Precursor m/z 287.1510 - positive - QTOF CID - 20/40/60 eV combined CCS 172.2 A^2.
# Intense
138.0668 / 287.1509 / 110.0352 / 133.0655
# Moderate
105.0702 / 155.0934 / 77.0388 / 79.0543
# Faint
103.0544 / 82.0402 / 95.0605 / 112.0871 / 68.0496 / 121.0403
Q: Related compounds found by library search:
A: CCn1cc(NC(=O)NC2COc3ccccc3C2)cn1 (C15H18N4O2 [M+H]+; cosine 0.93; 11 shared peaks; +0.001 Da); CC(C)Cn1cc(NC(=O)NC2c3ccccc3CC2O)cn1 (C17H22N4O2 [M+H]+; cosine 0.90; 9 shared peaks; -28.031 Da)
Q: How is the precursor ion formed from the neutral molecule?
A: [M+H]+
Q: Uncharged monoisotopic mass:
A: 286.1430
Q: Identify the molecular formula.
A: C15H18N4O2
Q: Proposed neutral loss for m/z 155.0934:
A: C9H8O
Q: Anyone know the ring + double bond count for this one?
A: 9
Q: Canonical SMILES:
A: CCn1cc(NC(=O)NC2CCOc3ccccc32)cn1
